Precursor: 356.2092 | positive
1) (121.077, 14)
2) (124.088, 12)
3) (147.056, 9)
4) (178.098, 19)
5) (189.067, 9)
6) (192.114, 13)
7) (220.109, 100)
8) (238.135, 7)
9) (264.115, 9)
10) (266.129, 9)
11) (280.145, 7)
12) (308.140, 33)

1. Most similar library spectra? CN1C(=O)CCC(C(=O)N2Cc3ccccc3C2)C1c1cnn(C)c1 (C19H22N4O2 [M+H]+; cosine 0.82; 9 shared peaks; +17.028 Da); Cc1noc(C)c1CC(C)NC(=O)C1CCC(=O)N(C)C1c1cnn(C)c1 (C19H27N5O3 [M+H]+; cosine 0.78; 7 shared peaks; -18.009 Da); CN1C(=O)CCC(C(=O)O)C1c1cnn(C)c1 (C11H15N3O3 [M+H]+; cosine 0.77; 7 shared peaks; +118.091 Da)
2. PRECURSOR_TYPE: [M+H]+
3. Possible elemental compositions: C14H28F3N5S (+0.5 ppm), C19H25N5O2 (+3.1 ppm), C16H29N5O2S (-6.4 ppm), C16H35ClNO3P (-6.7 ppm); 33 CHNOPSFCl formulas within 10 ppm
4. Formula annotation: C19H25N5O2
5. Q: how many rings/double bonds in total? 10
6. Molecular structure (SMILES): Cc1cc(CN)cc(NC(=O)C2CCC(=O)N(C)C2c2cnn(C)c2)c1
7. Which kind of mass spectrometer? Bruker timsTOF Pro 2
8. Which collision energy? stepped 20/40/60 eV
9. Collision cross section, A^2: 187.0
